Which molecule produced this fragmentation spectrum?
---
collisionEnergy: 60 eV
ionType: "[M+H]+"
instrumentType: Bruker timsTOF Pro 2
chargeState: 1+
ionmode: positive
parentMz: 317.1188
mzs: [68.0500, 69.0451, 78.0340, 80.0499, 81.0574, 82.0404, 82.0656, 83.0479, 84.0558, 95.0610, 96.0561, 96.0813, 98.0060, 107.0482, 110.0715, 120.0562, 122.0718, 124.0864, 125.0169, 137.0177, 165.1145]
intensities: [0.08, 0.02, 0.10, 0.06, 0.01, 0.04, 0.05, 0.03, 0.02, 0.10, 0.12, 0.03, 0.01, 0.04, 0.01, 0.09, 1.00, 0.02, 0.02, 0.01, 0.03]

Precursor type [M+H]+; M(neutral) = 317.1188 - 1.0073 = 316.1115 Da.
Accurate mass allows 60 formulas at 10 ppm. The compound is C14H16N6OS (+2.8 ppm, 10 rings plus double bonds).
Main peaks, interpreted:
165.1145 C8H13N4+, loss of C6H4N2OS
122.0718 C6H8N3+, loss of C8H9N3OS
120.0562 C6H6N3+, loss of C8H11N3OS
96.0561 C4H6N3+, loss of C10H11N3OS
95.0610 C5H7N2+, loss of C9H10N4OS
82.0656 C5H8N+, loss of C9H9N5OS
82.0404 C3H4N3+, loss of C11H13N3OS
68.0500 C4H6N+, loss of C10H11N5OS
Spectrum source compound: CC(NC1CCc2ncnn2C1)c1nc(-c2cccs2)no1, C14H16N6OS.
